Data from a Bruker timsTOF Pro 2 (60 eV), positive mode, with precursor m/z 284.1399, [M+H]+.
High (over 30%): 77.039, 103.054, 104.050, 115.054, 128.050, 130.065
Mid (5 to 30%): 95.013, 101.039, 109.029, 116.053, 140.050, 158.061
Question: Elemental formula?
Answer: C16H17N3O2
Question: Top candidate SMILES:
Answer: CC1CN(C(=O)c2cncnc2-c2ccccc2)CCO1
